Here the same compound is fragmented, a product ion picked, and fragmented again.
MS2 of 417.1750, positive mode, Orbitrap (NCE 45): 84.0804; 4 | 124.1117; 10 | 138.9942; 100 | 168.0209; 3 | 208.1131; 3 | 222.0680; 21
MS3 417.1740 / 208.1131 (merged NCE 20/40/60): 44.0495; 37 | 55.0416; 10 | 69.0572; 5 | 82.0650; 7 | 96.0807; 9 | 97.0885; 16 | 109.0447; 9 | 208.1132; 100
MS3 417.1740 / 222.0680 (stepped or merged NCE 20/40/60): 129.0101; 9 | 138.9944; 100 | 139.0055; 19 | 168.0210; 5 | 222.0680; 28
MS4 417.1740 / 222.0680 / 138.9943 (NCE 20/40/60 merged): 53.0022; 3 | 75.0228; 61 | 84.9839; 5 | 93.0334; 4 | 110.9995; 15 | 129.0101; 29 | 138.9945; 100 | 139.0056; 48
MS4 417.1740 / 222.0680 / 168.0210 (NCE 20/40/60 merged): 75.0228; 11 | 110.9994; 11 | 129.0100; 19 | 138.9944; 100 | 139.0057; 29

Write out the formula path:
C23H27ClFN2O2+, minus C11H12ClNO gives C12H15FNO+
C23H27ClFN2O2+, minus C11H14FNO gives C12H13ClNO+, minus C5H9N gives C7H4ClO+
C23H27ClFN2O2+, minus C11H14FNO gives C12H13ClNO+, minus C4H6 gives C8H7ClNO+
adduct	[M+H]+
formula	C23H26ClFN2O2
smiles	O=C(c1ccc(Cl)cc1)N1CCC(N2CCC(Oc3ccccc3F)CC2)CC1
